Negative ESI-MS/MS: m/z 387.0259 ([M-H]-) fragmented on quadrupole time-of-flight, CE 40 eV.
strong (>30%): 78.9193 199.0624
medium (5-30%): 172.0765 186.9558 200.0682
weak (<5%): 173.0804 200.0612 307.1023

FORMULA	C17H14BrFN4O
SMILES	Cc1n[nH]c(-c2ccc(NC(=O)Cc3cc(F)ccc3Br)cc2)n1
